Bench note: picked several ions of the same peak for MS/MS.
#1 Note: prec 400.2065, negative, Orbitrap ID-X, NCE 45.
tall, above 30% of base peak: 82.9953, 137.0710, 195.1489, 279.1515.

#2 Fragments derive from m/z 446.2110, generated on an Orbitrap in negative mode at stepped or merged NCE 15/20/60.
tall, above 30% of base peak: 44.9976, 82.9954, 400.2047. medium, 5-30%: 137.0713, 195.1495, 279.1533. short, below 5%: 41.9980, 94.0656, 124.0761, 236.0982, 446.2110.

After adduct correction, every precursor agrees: 401.2138 from 400.2065 as [M-H]-, 401.2128 from 446.2110 as [M+HCOO]-.
Question: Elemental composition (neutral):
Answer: C22H31N3O2S
Question: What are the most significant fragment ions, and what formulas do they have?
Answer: from the [M+HCOO]- precursor, 400.2047 C22H30N3O2S-; 279.1533 C15H23N2OS-; 195.1495 C11H19N2O-; 137.0713 C7H9N2O-; 82.9954 C4H3S-
Question: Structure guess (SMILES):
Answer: Cc1cc(C)c(C(=O)N2CCC(CC(=O)NC(c3cccs3)C(C)C)CC2)[nH]1
Question: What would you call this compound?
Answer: 2-[1-(3,5-DIMETHYL-1H-PYRROLE-2-CARBONYL)PIPERIDIN-4-YL]-N-[2-METHYL-1-(THIOPHEN-2-YL)PROPYL]ACETAMIDE
